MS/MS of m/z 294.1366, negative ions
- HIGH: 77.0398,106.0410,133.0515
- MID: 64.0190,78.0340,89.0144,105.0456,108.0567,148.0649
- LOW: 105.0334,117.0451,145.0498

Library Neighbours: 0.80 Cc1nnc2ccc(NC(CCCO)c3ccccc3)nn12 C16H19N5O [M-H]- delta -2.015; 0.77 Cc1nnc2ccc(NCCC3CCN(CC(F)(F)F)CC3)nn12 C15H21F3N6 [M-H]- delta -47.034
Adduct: [M-H]-
Formula: C16H17N5O
Fragments: 145.0498 C7H5N4-, 133.0515 C6H5N4-, 105.0334 C7H5O-, 77.0398 C6H5-, 64.0190 C4H2N-
Smiles: Cc1nnc2ccc(NC3CCOC3c3ccccc3)nn12
Name: 3-methyl-N-(2-phenyloxolan-3-yl)-[1,2,4]triazolo[4,3-b]pyridazin-6-amine
Instrument: Bruker timsTOF Pro 2
Collision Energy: 60 eV
Ccs: 171.2
